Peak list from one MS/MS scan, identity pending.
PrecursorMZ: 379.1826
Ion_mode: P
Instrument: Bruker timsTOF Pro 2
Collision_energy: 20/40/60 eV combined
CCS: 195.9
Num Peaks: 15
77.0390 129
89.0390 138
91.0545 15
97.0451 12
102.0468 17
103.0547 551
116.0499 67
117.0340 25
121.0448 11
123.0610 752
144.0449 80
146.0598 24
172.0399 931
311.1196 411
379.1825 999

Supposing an [M+H]+ ion, M works out to 379.1826 - 1.0073 = 378.1753 Da.
Accurate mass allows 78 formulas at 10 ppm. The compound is C23H23FN2O2 (+2.6 ppm, 13 rings plus double bonds).
Main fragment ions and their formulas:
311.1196 C18H16FN2O2+, loss of C5H8
172.0399 C10H6NO2+, loss of C13H18FN
123.0610 C8H8F+, loss of C15H16N2O2
103.0547 C8H7+, loss of C15H17FN2O2
89.0390 C7H5+, loss of C16H19FN2O2
The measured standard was N-cyclopentyl-N-[2-(4-fluorophenyl)ethyl]-4-(1,3-oxazol-5-yl)benzamide (C23H23FN2O2), SMILES O=C(c1ccc(-c2cnco2)cc1)N(CCc1ccc(F)cc1)C1CCCC1.
